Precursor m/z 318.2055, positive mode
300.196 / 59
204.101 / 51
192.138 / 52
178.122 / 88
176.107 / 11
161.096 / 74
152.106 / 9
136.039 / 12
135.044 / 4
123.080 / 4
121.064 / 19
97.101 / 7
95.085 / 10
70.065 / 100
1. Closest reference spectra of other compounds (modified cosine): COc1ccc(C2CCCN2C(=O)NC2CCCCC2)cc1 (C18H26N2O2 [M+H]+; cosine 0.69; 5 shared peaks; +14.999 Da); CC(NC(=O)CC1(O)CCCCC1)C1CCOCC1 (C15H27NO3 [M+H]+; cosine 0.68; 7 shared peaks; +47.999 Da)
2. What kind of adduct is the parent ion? [M+H]+
3. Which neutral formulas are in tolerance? C14H28ClN5O (0.0 ppm), C14H27F4NO2 (+1.4 ppm), C17H29F2NS (-2.1 ppm), C19H27NO3 (-2.7 ppm), C17H26F3NO (+5.0 ppm); 9 CHNOPSFCl formulas within 5 ppm
4. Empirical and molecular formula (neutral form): C19H27NO3
5. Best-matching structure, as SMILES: COc1ccccc1C1CCCN1C(=O)CC1(O)CCCCC1
6. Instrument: Orbitrap ID-X
7. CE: NCE 30
